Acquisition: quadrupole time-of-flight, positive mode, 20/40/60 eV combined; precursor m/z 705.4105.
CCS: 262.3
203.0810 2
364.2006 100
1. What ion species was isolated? [2M+Na]+
2. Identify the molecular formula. C20H27N3O2
3. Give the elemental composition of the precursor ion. C40H54N6NaO4+
4. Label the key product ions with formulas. 364.2006 C20H27N3NaO2+
5. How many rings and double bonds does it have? 9
6. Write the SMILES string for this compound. O=C(NCC1CC(=O)N(C2CC2)C1)N1CCC(Cc2ccccc2)C1
